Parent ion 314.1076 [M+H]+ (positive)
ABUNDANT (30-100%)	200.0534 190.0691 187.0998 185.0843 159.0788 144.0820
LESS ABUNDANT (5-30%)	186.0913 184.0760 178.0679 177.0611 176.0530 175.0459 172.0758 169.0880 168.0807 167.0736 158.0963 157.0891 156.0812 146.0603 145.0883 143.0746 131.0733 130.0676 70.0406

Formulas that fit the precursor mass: C15H15N5OS (+1.9 ppm), C10H21FN3O3PS (-7.0 ppm), C9H17ClF5N3O (+7.3 ppm), C11H21ClFN3O2S (-7.6 ppm); 47 CHNOPSFCl formulas within 10 ppm. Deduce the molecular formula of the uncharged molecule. C15H15N5OS. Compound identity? N-{6H,7H,8H,9H-naphtho[1,2-d][1,3]thiazol-2-yl}-2-(1H-1,2,4-triazol-1-yl)acetamide. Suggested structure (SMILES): O=C(Cn1cncn1)Nc1nc2c3c(ccc2s1)CCCC3. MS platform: Bruker timsTOF Pro 2. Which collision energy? 40 eV. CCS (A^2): 169.1.
